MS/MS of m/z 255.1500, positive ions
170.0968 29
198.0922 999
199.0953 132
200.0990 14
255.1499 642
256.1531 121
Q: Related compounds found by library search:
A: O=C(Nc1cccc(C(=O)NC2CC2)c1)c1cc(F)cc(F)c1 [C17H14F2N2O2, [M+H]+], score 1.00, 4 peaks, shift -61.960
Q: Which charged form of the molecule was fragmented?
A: [M+H]+
Q: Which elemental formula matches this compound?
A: C16H18N2O
Q: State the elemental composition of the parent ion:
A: C16H19N2O+
Q: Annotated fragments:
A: 198.0922 C13H12NO+
Q: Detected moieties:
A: amide, benzene ring, pyridine
Q: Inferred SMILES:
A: CCc1nc2ccccc2c(C)c1C(=O)NC1CC1
Q: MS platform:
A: Bruker timsTOF Pro 2
Q: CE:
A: 20 eV
Q: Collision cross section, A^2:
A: 159.3
